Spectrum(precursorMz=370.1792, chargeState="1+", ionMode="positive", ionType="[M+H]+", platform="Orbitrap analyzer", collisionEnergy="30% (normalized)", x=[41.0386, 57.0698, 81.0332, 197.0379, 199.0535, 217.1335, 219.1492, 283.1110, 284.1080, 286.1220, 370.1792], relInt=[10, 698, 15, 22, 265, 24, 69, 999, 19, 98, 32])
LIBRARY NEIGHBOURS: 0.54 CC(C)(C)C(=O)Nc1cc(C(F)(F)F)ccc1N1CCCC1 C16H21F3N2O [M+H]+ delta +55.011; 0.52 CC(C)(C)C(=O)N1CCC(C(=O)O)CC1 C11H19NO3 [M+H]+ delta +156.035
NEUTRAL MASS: 369.1722
FORMULA: C17H27N3O4S
RDBE: 6
SMILES: CC(C)(C)C(=O)N(CCS(=O)(=O)N1CCOCC1)Cc1ccccn1
